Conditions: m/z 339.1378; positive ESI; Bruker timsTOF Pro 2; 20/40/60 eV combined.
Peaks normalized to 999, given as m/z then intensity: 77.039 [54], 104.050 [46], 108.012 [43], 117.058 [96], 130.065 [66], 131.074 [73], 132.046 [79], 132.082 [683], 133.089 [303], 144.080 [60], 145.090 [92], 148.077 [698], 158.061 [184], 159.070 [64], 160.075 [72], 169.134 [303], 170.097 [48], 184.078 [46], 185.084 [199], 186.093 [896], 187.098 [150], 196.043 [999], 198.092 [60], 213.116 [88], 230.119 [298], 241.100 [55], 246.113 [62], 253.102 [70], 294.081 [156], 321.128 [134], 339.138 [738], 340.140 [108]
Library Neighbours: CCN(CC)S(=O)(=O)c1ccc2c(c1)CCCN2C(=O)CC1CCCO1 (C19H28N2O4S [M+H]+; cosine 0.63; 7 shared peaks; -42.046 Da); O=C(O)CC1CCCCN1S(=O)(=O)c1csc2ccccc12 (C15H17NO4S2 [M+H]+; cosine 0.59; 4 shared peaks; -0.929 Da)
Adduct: [M+H]+
Formula: C16H22N2O4S
Groups: amide, sulfonamide, benzene ring
Smiles: CN(C)S(=O)(=O)c1ccc2c(c1)CCCN2C(=O)C1CCOC1
